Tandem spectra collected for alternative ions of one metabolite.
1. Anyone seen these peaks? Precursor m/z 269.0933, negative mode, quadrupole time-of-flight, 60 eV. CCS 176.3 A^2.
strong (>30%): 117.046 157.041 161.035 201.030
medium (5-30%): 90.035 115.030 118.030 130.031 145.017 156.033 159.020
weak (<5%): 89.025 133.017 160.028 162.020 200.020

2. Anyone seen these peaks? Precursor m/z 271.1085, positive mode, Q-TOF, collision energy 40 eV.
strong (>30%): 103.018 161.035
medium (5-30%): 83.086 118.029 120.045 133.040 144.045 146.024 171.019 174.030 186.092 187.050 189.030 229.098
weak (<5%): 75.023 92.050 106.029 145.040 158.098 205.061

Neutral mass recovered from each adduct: 270.1006 from 269.0933 as [M-H]-, 270.1012 from 271.1085 as [M+H]+.
formula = C15H14N2O3
fragments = from the [M+H]+ precursor, 189.030 C9H5N2O3+, 187.050 C10H7N2O2+, 161.035 C8H5N2O2+, 133.040 C7H5N2O+, 103.018 C7H3O+
smiles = O=C(CC1C=CCC1)Nc1ccc2c(c1)C(=O)NC2=O
